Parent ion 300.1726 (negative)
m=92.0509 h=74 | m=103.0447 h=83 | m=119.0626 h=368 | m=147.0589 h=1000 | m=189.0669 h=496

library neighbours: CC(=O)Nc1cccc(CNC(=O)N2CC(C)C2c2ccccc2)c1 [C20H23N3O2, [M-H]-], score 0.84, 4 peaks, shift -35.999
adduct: [M-H]-
neutral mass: 301.1790
formula: C17H23N3O2
name: N-[(3-acetamidophenyl)methyl]-4-ethenylpiperidine-1-carboxamide
smiles: C=CC1CCN(C(=O)NCc2cccc(NC(C)=O)c2)CC1
instrument: Bruker timsTOF Pro 2
collision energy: 40 eV
ccs: 175.4
